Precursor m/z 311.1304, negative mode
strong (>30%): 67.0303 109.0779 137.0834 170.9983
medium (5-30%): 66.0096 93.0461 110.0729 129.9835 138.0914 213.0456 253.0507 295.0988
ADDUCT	[M-H]-
CANDIDATE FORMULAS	C16H21FO5 (+1.2 ppm), C12H20N6O2S (+2.7 ppm), C13H21N4O3P (+8.2 ppm); 37 CHNOPSFCl formulas within 10 ppm
FORMULA	C12H20N6O2S
SMILES	CC(C)c1nc(NS(=O)(=O)c2cnn(C(C)C)c2)n(C)n1
INSTRUMENT	Bruker timsTOF Pro 2
COLLISION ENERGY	60 eV
CCS	176.4
